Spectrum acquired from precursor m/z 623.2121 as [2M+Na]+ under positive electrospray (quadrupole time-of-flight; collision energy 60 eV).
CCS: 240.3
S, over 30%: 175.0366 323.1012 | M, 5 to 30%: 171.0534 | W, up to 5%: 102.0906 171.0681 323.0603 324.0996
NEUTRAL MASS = 300.1110
FORMULA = C16H16N2O4
FRAGMENTS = 323.1012 C16H16N2NaO4+; 175.0366 C8H8NaO3+; 171.0534 C8H8N2NaO+
SMILES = Cc1nc2cc(NC(=O)C3CC=CCC3C(=O)O)ccc2o1
